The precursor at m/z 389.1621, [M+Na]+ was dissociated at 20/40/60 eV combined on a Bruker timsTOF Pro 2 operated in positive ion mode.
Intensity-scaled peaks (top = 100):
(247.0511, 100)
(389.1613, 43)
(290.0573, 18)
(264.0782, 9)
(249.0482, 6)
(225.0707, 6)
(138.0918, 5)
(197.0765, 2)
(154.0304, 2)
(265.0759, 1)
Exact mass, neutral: 366.1726
What's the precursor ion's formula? C17H26N4NaO3S+
Which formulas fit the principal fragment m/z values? 290.0573 C11H13N3NaO3S+; 264.0782 C10H15N3NaO2S+; 247.0511 C10H12N2NaO2S+
Write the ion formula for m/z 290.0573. C11H13N3NaO3S+
What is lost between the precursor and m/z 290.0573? C6H13N
Q: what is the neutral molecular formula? C17H26N4O3S
Total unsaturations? 7
List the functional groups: amide; imide; urea; thioether; pyrimidine
Give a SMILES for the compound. CCCc1cc(O)nc(SC(C)C(=O)NC(=O)NC2CCCCC2)n1
